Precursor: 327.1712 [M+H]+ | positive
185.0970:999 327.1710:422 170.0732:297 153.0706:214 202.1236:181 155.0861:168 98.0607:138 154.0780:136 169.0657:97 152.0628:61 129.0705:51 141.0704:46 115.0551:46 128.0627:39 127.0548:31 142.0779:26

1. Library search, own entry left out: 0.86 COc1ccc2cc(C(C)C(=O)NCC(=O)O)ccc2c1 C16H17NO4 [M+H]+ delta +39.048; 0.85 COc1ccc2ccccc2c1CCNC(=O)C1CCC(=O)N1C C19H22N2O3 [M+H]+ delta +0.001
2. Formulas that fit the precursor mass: C10H24FN6O3P (+2.4 ppm), C19H22N2O3 (+2.7 ppm), C14H28F2N2S2 (-7.0 ppm), C12H19FN8O2 (+7.4 ppm); 40 CHNOPSFCl formulas within 10 ppm
3. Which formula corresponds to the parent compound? C19H22N2O3
4. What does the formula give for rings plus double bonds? 10
5. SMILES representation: COc1ccc2ccccc2c1CCNC(=O)C1CCCC(=O)N1
6. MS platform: Bruker timsTOF Pro 2
7. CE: 20/40/60 eV combined
8. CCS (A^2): 169.7
